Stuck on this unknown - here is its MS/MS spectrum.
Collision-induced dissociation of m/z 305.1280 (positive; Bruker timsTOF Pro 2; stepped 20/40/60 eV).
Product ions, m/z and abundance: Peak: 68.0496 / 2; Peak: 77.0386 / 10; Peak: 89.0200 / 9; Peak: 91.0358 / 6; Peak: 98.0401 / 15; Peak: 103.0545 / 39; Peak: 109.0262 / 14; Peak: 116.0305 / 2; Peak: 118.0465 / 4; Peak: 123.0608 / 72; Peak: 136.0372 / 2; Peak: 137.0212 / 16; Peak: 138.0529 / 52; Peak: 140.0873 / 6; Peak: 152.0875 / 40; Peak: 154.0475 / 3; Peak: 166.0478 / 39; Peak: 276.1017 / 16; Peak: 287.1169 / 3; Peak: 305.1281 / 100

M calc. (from [M+H]+): 305.1280 - 1.0073 = 304.1207 Da
Elemental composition C14H16F4N2O (+2.8 ppm, RDBE 6), picked from 43 formulas within 10 ppm.
Top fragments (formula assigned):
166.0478 C6H7F3NO+, loss of C8H10FN
152.0875 C9H11FN+, loss of C5H6F3NO
138.0529 C5H7F3N+, loss of C9H10FNO
123.0608 C8H8F+, loss of C6H9F3N2O
103.0545 C8H7+, loss of C6H10F4N2O
Confirmed: O=C(NCCc1ccccc1F)C1CNCC1C(F)(F)F (C14H16F4N2O).
